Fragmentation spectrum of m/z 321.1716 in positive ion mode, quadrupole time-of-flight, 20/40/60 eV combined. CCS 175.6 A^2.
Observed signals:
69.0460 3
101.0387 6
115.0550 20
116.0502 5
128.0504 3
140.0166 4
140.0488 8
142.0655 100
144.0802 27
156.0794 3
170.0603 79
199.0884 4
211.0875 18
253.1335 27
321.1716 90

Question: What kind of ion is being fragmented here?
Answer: [M+H]+
Question: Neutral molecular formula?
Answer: C19H20N4O
Question: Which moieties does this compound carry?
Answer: amide, benzene ring, pyridine, piperidine, imidazole
Question: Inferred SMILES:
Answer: Cc1cc(C(=O)N2CCC(n3ccnc3)CC2)c2ccccc2n1
